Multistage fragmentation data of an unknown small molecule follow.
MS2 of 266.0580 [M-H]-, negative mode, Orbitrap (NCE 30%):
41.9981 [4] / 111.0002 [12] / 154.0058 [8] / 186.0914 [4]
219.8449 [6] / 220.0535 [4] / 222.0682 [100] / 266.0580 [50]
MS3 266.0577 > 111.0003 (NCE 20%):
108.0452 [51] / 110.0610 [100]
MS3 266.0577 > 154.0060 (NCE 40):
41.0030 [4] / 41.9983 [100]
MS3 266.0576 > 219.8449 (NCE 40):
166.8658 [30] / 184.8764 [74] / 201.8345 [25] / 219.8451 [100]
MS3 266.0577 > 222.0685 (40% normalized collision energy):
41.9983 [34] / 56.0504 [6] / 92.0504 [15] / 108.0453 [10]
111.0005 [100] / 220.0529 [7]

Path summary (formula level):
C13H13ClNO3- -(C7H9NO3)-> C6H4Cl-
C13H13ClNO3- -(C6H8O2)-> C7H5ClNO-
C13H13ClNO3- -(CO2)-> C12H13ClNO-
Formula	C13H14ClNO3
Smiles	O=C(O)C1CCN(C(=O)c2ccc(Cl)cc2)CC1
